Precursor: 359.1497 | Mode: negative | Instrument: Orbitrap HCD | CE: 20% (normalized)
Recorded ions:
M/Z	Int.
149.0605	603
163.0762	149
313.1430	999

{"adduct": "[M+HCOO]-", "neutral_mass": "314.1518", "formula": "C19H22O4", "fragments": "313.1430 C19H21O4-; 163.0762 C10H11O2-; 149.0605 C9H9O2-", "class": "Phenylpropanoids and polyketides > Diarylheptanoids > Linear diarylheptanoids", "groups": "ketone, phenol, alcohol, benzene ring", "name": "Platyphyllonol", "smiles": "O=C(CCc1ccc(O)cc1)CC(O)CCc1ccc(O)cc1", "main_family": "Betulaceae"}
